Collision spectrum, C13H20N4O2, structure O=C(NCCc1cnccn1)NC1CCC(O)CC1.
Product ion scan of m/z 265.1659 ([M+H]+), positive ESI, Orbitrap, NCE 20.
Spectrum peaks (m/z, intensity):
81.0699; 0.023 [C6H9+]
95.0604; 0.053 [C5H7N2+]
107.0604; 0.100 [C6H7N2+]
116.1070; 0.163 [C6H14NO+]
124.0870; 1.000 [C6H10N3+]
150.0663; 0.462 [C7H8N3O+]
265.1664; 0.056 [C13H21N4O2+]
